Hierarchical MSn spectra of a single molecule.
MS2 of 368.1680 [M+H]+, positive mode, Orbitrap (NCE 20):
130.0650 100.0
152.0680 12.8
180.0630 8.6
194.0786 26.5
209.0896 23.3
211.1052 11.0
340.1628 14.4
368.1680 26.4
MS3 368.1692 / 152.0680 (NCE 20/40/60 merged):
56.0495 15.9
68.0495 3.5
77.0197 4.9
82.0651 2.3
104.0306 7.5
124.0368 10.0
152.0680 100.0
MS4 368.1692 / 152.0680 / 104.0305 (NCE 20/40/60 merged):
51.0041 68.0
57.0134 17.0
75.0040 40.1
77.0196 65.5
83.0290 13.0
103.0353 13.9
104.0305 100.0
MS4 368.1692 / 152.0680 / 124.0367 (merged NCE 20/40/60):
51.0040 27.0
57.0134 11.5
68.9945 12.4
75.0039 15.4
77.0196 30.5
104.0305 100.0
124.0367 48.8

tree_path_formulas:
C17H21F3N5O+, minus C11H12N4O gives C6H9F3N+, minus C2H5F gives C4H4F2N+
C17H21F3N5O+, minus C11H12N4O gives C6H9F3N+, minus C2H4 gives C4H5F3N+
Formula	C17H20F3N5O
Smiles	n1(CC(=O)N2CCCC(C(F)(F)F)C2)nnc(Cc2ccc(C)cc2)n1
